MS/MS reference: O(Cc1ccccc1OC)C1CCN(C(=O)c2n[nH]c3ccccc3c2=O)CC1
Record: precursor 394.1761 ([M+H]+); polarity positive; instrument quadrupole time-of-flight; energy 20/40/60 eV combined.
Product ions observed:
90.034   2 C6H4N+
91.055   57 C7H7+
93.070   7 C7H9+
121.065   100 C8H9O+
145.040   8 C8H5N2O+
173.035   4 C9H5N2O2+
254.093   2 C14H12N3O2+
272.104   4 C14H14N3O3+
394.178   9 C22H24N3O4+
